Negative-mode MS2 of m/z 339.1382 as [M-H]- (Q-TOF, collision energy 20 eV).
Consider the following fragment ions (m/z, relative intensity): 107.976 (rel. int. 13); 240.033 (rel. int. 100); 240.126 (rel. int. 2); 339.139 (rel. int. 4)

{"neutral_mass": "340.1457", "formula": "C16H24N2O4S", "precursor_ion": "C16H23N2O4S-", "fragments": "240.033 C10H10NO4S-", "groups": "carboxylic acid, sulfonamide, benzene ring, piperidine", "name": "2-benzyl-3-{[(2-methylpiperidin-1-yl)sulfonyl]amino}propanoic acid", "smiles": "C1CCCC(C)N1S(=O)(=O)NCC(Cc1ccccc1)C(=O)O"}
